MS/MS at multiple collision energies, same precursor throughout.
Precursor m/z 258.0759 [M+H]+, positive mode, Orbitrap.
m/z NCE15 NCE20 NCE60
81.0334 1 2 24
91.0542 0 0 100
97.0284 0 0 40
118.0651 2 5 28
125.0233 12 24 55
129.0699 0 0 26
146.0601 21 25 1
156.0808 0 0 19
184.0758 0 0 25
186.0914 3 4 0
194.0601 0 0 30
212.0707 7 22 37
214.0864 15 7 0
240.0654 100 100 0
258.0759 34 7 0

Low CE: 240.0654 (C14H10NO3+) most intense. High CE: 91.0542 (C7H7+) most intense.
What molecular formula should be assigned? C14H11NO4
2D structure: O=C(O)c1occc1CN1C(=O)Cc2ccccc21
Proposed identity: 3-[(2-oxo-2,3-dihydro-1H-indol-1-yl)methyl]furan-2-carboxylic acid
